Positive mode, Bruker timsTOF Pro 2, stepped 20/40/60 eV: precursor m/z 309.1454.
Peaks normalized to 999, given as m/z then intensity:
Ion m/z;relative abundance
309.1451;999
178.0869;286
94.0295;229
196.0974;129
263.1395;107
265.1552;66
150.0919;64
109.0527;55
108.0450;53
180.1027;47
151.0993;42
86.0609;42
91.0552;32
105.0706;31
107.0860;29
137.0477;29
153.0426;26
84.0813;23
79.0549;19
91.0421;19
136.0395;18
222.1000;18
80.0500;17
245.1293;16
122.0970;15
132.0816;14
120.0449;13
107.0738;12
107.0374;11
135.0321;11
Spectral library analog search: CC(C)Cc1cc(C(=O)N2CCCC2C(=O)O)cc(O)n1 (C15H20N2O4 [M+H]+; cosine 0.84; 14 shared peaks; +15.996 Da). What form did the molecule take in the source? [M+H]+. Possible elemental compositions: C16H16N6O (-1.4 ppm), C18H19F3O (-2.2 ppm), C15H20N2O5 (+2.9 ppm); 33 CHNOPSFCl formulas within 10 ppm. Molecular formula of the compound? C15H20N2O5. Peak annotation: 265.1552 C14H21N2O3+; 263.1395 C14H19N2O3+; 178.0869 C10H12NO2+; 150.0919 C9H12NO+; 94.0295 C5H4NO+. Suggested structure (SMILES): CC(C)Cc1cc(C(=O)N2CCOCC2C(=O)O)cc(O)n1. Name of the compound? 4-[2-hydroxy-6-(2-methylpropyl)pyridine-4-carbonyl]morpholine-3-carboxylic acid.
